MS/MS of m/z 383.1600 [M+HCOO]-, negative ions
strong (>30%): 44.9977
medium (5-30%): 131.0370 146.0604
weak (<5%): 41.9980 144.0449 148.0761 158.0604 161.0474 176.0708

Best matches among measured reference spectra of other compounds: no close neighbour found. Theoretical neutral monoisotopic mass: 338.1630. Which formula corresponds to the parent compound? C20H22N2O3. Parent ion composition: C21H23N2O5-. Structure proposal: c1c(CCNC(=O)c2cccc3c2CCOC3)cccc1C(=O)NC. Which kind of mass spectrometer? Orbitrap ID-X. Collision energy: NCE 60%.
